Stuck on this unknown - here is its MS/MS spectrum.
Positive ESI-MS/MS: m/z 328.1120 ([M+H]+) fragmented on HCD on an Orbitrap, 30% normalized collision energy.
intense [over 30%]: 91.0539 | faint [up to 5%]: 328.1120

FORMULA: C17H17N3O2S
SMILES: COc1ccc(-c2n[nH]c(=S)n2Cc2ccccc2)cc1OC
